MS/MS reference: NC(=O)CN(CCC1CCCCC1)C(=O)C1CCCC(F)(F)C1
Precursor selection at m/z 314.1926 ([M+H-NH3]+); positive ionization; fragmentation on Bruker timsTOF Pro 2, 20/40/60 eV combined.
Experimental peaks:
strong (>30%): 99.0612 [C6H8F+] 140.1438 [C9H18N+] 190.1044 [C9H14F2NO+] 286.1984 [C16H26F2NO+] 314.1940 [C17H26F2NO2+]
medium (5-30%): 77.0397 79.0549 119.0670 [C6H9F2+] 147.0620 [C7H9F2O+]
weak (<5%): 158.0989 [C8H13FNO+] 266.1923
CCS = 182.1
